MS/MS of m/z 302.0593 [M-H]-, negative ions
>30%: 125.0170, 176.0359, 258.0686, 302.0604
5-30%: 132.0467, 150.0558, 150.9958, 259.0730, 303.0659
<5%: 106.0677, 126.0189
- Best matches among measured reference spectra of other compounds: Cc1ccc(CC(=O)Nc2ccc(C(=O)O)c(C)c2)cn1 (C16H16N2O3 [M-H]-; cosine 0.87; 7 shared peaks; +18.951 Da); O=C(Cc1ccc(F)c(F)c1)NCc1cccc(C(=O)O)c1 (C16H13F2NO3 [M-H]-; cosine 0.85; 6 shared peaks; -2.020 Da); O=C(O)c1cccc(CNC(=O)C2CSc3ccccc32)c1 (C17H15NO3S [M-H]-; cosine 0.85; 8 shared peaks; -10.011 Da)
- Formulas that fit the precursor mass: C9H13F4N3O2S (+0.4 ppm), C16H14ClNO3 (+1.2 ppm), C9H8F3N7O2 (-8.5 ppm), C13H18ClNO3S (-10.0 ppm); 56 CHNOPSFCl formulas within 10 ppm
- Provide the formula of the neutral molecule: C16H14ClNO3
- Ion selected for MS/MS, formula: C16H13ClNO3-
- Tentative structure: Cc1ccc(C(=O)O)cc1NC(=O)Cc1cccc(Cl)c1
- Instrument: Bruker timsTOF Pro 2
- CE: 20 eV
- Collision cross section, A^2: 172.7
